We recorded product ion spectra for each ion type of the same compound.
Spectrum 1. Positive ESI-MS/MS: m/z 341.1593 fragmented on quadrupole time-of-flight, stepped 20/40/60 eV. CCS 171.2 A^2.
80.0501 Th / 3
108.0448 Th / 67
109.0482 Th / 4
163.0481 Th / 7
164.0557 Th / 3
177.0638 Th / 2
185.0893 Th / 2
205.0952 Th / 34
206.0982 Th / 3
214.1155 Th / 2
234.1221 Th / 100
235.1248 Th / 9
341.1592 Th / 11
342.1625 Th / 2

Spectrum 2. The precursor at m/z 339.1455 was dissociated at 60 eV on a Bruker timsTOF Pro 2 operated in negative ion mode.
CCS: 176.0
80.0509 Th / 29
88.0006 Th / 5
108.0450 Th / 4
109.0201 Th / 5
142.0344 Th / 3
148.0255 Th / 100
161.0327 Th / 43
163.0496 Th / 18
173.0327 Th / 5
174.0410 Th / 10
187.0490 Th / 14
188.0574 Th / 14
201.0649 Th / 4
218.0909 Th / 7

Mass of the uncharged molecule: 340.1520 from 341.1593 as [M+H]+, 340.1528 from 339.1455 as [M-H]-.
FORMULA	C16H19F3N4O
FRAGMENTS	from the [M-H]- precursor, 187.0490 C8H6F3N2-, 163.0496 C6H6F3N2-, 161.0327 C6H4F3N2-, 148.0255 C5H3F3N2-, 80.0509 C5H6N-
SMILES	Cc1[nH]ccc1C(=O)N1CCCC(c2nc(C(F)(F)F)cn2C)C1
